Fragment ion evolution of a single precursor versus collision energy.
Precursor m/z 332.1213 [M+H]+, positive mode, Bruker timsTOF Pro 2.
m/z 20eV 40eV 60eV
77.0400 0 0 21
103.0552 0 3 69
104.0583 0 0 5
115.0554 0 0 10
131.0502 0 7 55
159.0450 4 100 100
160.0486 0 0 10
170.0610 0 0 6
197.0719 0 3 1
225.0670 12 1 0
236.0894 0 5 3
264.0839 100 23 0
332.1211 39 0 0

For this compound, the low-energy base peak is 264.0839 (C14H12F2NO2+) and the high-energy base peak is 159.0450 (C10H7O2+).
Main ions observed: 264.0839 C14H12F2NO2+, 225.0670 C13H9N2O2+, 159.0450 C10H7O2+. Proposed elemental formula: C17H15F2N3O2. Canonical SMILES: O=C(c1oc2ccccc2c1Cn1cccn1)N1CC(F)C(F)C1. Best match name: 1-({2-[(3R,4S)-3,4-difluoropyrrolidine-1-carbonyl]-1-benzofuran-3-yl}methyl)-1H-pyrazole.
